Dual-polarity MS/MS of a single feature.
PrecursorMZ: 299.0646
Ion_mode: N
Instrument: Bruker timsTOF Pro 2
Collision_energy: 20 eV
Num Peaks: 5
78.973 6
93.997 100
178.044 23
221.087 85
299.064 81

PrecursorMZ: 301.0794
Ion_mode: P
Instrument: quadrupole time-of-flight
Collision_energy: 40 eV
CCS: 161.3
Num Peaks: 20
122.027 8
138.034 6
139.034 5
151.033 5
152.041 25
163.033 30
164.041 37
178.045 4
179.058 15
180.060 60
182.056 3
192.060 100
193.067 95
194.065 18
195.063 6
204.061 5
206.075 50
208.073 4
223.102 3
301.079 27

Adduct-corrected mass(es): 300.0719 from 299.0646 as [M-H]-; 300.0721 from 301.0794 as [M+H]+.
- Formula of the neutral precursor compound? C11H16N4O2S2
- Write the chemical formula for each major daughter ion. from the [M+H]+ precursor, 206.075 C10H12N3S+, 192.060 C9H10N3S+, 180.060 C8H10N3S+, 164.041 C8H8N2S+, 163.033 C8H7N2S+
- Compound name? N-[2-({2,5-dimethylthieno[2,3-d]pyrimidin-4-yl}amino)ethyl]methanesulfonamide
- What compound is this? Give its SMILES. Cc1nc(NCCNS(C)(=O)=O)c2c(C)csc2n1
